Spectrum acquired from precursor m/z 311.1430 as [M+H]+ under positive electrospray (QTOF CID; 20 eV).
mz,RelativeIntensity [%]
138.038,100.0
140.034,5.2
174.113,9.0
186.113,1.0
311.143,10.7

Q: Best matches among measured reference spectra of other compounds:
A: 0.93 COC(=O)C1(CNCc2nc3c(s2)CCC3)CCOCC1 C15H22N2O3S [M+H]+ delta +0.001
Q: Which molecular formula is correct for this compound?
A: C15H22N2O3S
Q: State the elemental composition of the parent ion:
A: C15H23N2O3S+
Q: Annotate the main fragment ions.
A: 174.113 C8H16NO3+, 138.038 C7H8NS+
Q: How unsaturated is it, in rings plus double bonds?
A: 6
Q: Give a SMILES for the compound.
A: COC(=O)CN(Cc1nc2c(s1)CCC2)C1CCOCC1
